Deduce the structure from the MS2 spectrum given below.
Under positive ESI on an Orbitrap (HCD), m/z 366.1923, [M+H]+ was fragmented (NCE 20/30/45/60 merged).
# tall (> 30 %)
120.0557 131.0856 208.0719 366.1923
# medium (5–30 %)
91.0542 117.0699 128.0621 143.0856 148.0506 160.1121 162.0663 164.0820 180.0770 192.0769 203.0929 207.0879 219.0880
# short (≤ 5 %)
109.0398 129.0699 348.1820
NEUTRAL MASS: 365.1852
PRECURSOR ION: C20H24N5O2+
FRAGMENTS: 162.0663 C8H8N3O+, 131.0856 C10H11+, 120.0557 C6H6N3+
FORMULA: C20H23N5O2
SMILES: Cc1oc(-c2cnn(C)c2)nc1C(=O)N1CC(CN)C(c2ccccc2)C1
